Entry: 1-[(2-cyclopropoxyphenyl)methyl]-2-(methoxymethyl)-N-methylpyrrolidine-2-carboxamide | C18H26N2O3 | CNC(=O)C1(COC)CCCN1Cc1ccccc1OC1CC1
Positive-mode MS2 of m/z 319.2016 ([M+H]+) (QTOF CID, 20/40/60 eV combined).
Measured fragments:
over 30%: m/z 91.054 [C7H7+]; 107.050 [C7H7O+]; 147.081 [C10H11O+]; 319.202 [C18H27N2O3+]
5 to 30%: m/z 77.039 [C6H5+]; 117.070 [C9H9+]; 119.086 [C9H11+]; 128.063 [C10H8+]; 129.070 [C10H9+]; 131.050 [C9H7O+]; 132.057 [C9H8O+]; 260.165 [C16H22NO2+]
